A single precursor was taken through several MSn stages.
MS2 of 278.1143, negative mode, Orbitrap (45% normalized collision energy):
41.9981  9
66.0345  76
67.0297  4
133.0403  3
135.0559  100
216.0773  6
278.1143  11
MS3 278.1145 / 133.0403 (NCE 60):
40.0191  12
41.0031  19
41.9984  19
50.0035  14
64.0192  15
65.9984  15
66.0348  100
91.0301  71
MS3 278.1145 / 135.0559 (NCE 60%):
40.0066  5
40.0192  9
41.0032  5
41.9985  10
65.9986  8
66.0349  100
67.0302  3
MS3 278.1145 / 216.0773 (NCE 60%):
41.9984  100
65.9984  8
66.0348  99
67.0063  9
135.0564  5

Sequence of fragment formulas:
C13H16N3O4-, minus C6H11NO3 gives C7H5N2O-
C13H16N3O4-, minus C6H9NO3 gives C7H7N2O-
C13H16N3O4-, minus C2H6O2 gives C11H10N3O2-
Adduct: [M-H]-
Formula: C13H17N3O4
Smiles: O=C(NCC1COCCO1)c1cc(=O)[nH]c(C2CC2)n1
